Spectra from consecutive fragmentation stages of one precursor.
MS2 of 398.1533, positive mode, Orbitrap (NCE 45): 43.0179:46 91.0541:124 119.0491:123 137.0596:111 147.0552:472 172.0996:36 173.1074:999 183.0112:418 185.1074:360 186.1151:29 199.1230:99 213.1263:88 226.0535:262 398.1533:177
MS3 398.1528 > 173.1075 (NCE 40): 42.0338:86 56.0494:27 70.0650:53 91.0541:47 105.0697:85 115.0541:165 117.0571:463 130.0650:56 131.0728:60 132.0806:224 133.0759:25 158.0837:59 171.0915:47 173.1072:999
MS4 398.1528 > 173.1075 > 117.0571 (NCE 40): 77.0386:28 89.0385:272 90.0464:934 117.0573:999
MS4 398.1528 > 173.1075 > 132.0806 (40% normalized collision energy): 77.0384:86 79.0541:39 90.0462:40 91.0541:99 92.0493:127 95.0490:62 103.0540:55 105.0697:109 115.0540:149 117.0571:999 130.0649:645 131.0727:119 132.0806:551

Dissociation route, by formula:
C21H24N3O3S+ -(C10H11NO3S)-> C11H13N2+ -(C2H3N)-> C9H10N+
1. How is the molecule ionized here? [M+H]+
2. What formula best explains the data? C21H23N3O3S
3. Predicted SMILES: CC(=O)c1ccc(S(=O)(=O)NCCn2nc(C)c(-c3ccccc3)c2C)cc1
